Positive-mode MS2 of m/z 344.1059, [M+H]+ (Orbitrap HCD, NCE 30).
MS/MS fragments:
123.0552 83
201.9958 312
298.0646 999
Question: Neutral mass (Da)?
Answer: 343.0991
Question: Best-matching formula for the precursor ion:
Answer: C17H18N3O3S+
Question: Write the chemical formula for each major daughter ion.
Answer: 298.0646 C15H12N3O2S+; 201.9958 C10H4NO2S+; 123.0552 C6H7N2O+
Question: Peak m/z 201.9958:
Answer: C10H4NO2S+
Question: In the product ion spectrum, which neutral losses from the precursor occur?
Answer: C2H6O (ethanol) to 298.0646
Question: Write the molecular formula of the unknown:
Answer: C17H17N3O3S
Question: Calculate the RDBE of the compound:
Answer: 11
Question: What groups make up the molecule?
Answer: ester; amide; benzene ring; thiophene; pyrazole
Question: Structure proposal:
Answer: CCOC(=O)c1c(NC(=O)c2c(C)cnn2C)sc2ccccc12
